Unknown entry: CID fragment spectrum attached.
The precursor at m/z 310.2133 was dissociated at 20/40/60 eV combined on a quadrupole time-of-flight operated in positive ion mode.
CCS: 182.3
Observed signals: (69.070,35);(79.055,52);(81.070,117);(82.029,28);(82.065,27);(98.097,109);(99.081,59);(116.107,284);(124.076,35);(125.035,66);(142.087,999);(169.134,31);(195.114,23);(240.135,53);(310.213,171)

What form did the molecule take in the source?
[M+H]+
Formula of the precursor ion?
C16H28N3O3+
Top-ranked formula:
C16H27N3O3
How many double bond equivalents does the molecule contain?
5
What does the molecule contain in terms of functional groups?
alcohol, urea, piperidine
Can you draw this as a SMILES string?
CCC(CC)c1cc(CNC(=O)N2CCC(CO)CC2)on1
